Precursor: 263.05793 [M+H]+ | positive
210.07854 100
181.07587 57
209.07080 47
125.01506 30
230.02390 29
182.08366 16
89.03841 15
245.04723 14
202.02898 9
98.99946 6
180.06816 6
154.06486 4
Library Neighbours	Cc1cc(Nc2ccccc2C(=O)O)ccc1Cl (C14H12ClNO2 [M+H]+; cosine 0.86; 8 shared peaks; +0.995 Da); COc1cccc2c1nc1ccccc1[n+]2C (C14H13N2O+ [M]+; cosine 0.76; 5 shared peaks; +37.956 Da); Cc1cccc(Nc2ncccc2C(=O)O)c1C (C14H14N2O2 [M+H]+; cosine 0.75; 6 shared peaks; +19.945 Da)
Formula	C13H11ClN2O2
Fragments	230.02390 C12H7ClN2O+; 210.07854 C13H10N2O+; 209.07080 C13H9N2O+; 181.07587 C12H9N2+; 125.01506 C7H6Cl+
Class	Pyridines and derivatives / Pyridinecarboxylic acids and derivatives
Smiles	Cc1c(Cl)cccc1Nc1ncccc1C(=O)O
Name	Clonixin
Instrument	Orbitrap ID-X
Collision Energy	60% (normalized)
